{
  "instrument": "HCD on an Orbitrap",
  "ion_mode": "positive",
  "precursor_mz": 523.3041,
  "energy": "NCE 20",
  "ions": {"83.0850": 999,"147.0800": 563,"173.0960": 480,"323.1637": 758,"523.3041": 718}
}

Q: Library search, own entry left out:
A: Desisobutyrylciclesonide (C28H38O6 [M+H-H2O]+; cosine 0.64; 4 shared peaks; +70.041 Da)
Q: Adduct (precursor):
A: [M+H-H2O]+
Q: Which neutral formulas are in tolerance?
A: C30H46F2O4S (-2.0 ppm), C32H44O7 (-2.4 ppm), C24H36F4N10 (+2.5 ppm); 104 CHNOPSFCl formulas within 5 ppm
Q: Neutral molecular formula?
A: C32H44O7
Q: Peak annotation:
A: 323.1637 C21H23O3+, 173.0960 C12H13O+, 147.0800 C10H11O+, 83.0850 C6H11+
Q: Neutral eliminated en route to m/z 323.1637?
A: C11H20O3
Q: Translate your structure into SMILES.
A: CC(C)C(=O)OCC(=O)C12OC(C3CCCCC3)OC1CC1C3CCC4=CC(=O)C=CC4(C)C3C(O)CC12C
Q: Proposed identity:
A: Ciclesonide
